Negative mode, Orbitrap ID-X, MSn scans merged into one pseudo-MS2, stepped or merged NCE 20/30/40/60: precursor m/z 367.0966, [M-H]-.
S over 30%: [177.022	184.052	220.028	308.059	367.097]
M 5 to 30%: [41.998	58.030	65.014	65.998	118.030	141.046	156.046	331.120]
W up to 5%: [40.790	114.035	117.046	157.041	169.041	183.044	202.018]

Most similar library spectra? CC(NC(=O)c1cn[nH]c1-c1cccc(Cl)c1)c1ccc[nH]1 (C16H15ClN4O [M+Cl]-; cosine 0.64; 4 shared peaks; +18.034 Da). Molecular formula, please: C19H17ClN4O2. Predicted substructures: amide; benzene ring; pyrazole; aryl chloride. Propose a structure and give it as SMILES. O=C(NC(CC(N)=O)c1ccccc1)c1cn[nH]c1-c1ccccc1Cl.
